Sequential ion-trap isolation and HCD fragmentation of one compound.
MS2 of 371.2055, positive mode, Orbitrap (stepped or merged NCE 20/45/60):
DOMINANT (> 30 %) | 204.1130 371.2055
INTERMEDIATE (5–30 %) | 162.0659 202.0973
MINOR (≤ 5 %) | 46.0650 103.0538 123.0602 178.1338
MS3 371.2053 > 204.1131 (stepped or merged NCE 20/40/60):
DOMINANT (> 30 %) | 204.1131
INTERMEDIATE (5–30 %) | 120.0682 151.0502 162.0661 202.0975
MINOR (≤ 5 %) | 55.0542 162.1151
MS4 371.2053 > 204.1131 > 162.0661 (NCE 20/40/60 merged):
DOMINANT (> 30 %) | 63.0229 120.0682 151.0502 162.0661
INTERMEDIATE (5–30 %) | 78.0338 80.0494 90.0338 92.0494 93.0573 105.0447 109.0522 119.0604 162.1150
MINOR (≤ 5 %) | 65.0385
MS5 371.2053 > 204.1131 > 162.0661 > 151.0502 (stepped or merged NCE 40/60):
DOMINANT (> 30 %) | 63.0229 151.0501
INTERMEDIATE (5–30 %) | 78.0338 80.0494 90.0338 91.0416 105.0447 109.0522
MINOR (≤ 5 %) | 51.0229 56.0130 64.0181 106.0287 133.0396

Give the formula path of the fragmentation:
C18H26F3N4O+ -(C7H12F3N)-> C11H14N3O+ -(C3H6)-> C8H8N3O+
{"adduct": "[M+H]+", "formula": "C18H25F3N4O", "smiles": "C1CC(C(F)(F)F)CCC1NC(=O)NCc1ccnc(N2CCCC2)c1", "name": "1-{[2-(pyrrolidin-1-yl)pyridin-4-yl]methyl}-3-[4-(trifluoromethyl)cyclohexyl]urea"}
